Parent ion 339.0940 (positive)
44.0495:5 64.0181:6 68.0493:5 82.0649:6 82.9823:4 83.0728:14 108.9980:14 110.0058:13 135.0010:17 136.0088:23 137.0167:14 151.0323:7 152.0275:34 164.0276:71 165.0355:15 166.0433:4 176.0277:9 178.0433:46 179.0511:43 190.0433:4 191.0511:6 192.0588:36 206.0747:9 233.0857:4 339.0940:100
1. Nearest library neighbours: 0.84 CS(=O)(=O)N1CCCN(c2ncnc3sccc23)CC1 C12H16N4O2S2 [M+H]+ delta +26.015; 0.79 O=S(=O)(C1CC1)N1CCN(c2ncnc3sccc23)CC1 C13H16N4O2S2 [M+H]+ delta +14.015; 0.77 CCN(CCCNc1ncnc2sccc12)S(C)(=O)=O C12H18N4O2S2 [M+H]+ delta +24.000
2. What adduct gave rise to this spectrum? [M+H]+
3. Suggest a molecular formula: C14H18N4O2S2
4. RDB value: 8
5. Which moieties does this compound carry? sulfonamide; thiophene; pyrimidine
6. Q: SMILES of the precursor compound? S(=O)(=O)(C1CC1)N1CCCN(c2ncnc3sccc23)CC1
7. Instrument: Orbitrap ID-X, MSn scans merged into one pseudo-MS2
8. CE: NCE 20/40/45/60 merged
